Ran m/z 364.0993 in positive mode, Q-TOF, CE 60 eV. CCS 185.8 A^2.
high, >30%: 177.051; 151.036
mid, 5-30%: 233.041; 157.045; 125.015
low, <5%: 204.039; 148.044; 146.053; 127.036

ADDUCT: [M+H]+
PRECURSOR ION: C18H16F2NO5+
FRAGMENTS: 233.041 C13H7F2O2+; 204.039 C12H6F2O+; 177.051 C11H7F2+; 157.045 C11H6F+
FORMULA: C18H15F2NO5
RDBE: 11
SMILES: O=C(O)C1COCCN1C(=O)c1ccc(Oc2ccc(F)c(F)c2)cc1
